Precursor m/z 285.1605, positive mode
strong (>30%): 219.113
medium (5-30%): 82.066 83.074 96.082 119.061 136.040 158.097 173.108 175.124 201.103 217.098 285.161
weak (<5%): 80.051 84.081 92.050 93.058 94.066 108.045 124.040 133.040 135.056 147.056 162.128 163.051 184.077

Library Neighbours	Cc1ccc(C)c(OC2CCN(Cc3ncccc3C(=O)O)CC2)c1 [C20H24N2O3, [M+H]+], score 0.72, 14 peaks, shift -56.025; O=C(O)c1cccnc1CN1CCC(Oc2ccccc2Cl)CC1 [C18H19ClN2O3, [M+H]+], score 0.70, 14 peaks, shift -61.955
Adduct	[M+H]+
Formula	C17H20N2O2
Fragments	219.113 C12H15N2O2+; 136.040 C7H6NO2+; 96.082 C6H10N+
Name	rac-2-{[(1R,2S,6R,7S)-2-methyl-4-azatricyclo[5.2.1.0,2,6]dec-8-en-4-yl]methyl}pyridine-3-carboxylic acid
Smiles	CC12CN(Cc3ncccc3C(=O)O)CC1C1C=CC2C1
Instrument	Bruker timsTOF Pro 2
Collision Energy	40 eV
Ccs	162.9
